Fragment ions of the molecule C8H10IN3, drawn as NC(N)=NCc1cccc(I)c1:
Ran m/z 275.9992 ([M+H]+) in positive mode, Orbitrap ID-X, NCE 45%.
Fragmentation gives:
Abundant, > 30 % | 216.951 [C7H6I+]
Less abundant, 5–30 % | 90.046 [C7H6+]
